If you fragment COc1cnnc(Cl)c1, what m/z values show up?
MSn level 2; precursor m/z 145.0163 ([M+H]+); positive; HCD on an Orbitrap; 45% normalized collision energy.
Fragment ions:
# mass/charge  int  assignment
145.0161  0.739  C5H6ClN2O+
131.0003  0.034  C4H4ClN2O+
129.9925  0.086  C4H3ClN2O+
101.9976  0.127  C3H3ClN2+
101.9863  0.043
82.0284  0.044
80.0009  0.029
73.9789  0.032
72.9836  0.028
68.0128  1.000
67.0172  0.054
62.9993  0.056
61.9789  0.032
55.0176  0.135
54.0336  0.125
42.0337  0.069
